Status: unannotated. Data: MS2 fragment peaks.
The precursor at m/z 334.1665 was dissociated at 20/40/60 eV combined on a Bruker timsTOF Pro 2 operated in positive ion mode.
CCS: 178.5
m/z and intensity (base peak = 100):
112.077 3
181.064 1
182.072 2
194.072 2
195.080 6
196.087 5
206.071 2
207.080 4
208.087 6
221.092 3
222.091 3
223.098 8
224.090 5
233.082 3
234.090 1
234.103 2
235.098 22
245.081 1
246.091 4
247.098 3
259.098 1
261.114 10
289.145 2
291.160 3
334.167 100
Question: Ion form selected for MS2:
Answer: [M+H]+
Question: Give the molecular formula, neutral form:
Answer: C19H19N5O
Question: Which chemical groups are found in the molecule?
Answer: amide; aniline nitrogen; nitrile; benzene ring; pyridine; piperidine; imidazole
Question: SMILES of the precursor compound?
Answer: Cc1cc(N2CCCC(C(N)=O)C2)n2c(nc3ccccc32)c1C#N
